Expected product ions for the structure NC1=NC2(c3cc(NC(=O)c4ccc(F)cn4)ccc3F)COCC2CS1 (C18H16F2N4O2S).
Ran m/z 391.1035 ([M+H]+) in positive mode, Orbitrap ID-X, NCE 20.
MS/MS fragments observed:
High:
287.100 [C16H13F2N2O+], 391.104 [C18H17F2N4O2S+]
Mid:
77.017 [CH5N2S+], 142.030, 269.089 [C16H11F2N2+], 315.095 [C17H13F2N2O2+], 319.071 [C16H13F2N2OS+], 349.082 [C17H15F2N2O2S+]
